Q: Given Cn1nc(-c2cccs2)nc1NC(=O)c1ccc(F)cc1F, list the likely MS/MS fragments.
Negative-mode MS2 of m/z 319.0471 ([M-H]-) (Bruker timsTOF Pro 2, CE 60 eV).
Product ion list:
strong (>30%): 93.0137
medium (5-30%): 73.0075 [C6H-] 113.0204 [C6H3F2-] 258.0010
weak (<5%): 72.0002 [C6-]
CCS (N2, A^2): 183.8
